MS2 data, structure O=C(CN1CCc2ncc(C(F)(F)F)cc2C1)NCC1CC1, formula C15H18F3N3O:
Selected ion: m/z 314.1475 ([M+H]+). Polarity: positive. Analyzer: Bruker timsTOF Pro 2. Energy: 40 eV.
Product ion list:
**S >30%** 215.079 [C10H10F3N2+]
**M 5-30%** 186.053 [C9H7F3N+]; 188.068 [C9H9F3N+]
**W <5%** 174.054 [C8H7F3N+]
